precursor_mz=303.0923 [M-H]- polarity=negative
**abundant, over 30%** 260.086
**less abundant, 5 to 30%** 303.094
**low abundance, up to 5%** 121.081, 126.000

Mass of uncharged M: 304.0994
Neutral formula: C14H16N4O2S
Annotate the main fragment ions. 260.086 C13H14N3OS-
Substructures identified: amide, piperidine, thiophene, imidazole
Top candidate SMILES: NC(=O)c1ccc(C(=O)N2CCC(c3ncc[nH]3)CC2)s1
Which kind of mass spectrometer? Bruker timsTOF Pro 2
CE: 20 eV
CCS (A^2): 176.4
